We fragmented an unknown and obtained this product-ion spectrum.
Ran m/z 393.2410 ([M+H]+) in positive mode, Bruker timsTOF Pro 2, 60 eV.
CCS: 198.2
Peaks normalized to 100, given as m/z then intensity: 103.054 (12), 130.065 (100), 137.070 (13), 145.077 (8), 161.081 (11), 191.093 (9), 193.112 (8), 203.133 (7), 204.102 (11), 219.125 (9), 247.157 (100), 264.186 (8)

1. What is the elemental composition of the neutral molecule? C22H28N6O
2. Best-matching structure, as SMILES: c1cc(CNC2CCCN(c3cc(N4CCOCC4)ncn3)C2)c2cc[nH]c2c1
